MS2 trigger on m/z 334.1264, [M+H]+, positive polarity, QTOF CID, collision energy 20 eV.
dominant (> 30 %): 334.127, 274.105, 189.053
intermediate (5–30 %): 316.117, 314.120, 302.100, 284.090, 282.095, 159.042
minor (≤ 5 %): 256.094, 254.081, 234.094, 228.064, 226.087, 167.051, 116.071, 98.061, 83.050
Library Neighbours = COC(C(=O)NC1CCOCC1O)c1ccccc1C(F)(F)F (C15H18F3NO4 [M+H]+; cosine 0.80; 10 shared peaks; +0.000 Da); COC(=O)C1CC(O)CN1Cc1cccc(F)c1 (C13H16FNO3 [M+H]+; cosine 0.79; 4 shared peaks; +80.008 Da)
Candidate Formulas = C15H18F3NO4 (+1.0 ppm), C21H16FNO2 (+7.9 ppm), C18H23NOS2 (-9.0 ppm), C10H25ClFN5S2 (-9.8 ppm); 62 CHNOPSFCl formulas within 10 ppm
Formula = C15H18F3NO4
Fragments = 316.117 C15H17F3NO3+; 314.120 C15H18F2NO4+; 302.100 C14H15F3NO3+; 284.090 C14H13F3NO2+; 274.105 C13H15F3NO2+; 189.053 C9H8F3O+; 159.042 C8H6F3+; 83.050 C5H7O+
Smiles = COC(C(=O)NC1COCCC1O)c1ccccc1C(F)(F)F
